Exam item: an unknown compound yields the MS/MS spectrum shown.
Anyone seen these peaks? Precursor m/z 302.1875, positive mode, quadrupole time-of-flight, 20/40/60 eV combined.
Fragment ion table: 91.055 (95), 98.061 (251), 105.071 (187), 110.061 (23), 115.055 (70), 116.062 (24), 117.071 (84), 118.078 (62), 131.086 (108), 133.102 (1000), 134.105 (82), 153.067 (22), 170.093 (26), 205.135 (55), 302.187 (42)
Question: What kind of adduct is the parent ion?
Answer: [M+H]+
Question: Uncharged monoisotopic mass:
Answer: 301.1790
Question: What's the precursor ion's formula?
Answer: C17H24N3O2+
Question: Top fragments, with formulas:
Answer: 133.102 C10H13+, 131.086 C10H11+, 105.071 C8H9+, 98.061 C5H8NO+, 91.055 C7H7+
Question: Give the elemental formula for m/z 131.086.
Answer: C10H11+
Question: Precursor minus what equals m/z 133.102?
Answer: C7H11N3O2
Question: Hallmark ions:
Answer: 91.055 = benzyl/tropylium
Question: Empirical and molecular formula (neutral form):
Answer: C17H23N3O2
Question: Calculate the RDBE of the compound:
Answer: 8
Question: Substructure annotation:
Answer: urea, benzene ring
Question: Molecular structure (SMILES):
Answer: c1(C)noc(C)c1CNC(=O)NC(C)c1cc(C)cc(C)c1
